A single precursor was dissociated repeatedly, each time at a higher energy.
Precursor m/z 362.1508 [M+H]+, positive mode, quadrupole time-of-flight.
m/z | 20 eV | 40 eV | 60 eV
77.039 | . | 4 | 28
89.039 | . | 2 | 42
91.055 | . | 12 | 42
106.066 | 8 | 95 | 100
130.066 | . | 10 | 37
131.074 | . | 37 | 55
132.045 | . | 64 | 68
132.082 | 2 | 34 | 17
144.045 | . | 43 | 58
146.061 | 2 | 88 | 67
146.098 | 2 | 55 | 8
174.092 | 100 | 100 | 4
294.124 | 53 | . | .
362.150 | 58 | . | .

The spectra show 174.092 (C11H12NO+) as the strongest signal at low energy, with 106.066 (C7H8N+) taking its place at high energy.
Fragmentation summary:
294.124 C17H16N3O2+; 174.092 C11H12NO+; 146.098 C10H12N+; 146.061 C9H8NO+; 144.045 C9H6NO+; 132.082 C9H10N+; 132.045 C8H6NO+; 131.074 C9H9N+
What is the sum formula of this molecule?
C21H19N3O3
Connectivity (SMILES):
O=C(NCc1cccc(NC(=O)C2CC2)c1)c1cc2ccccc2c(=O)[nH]1
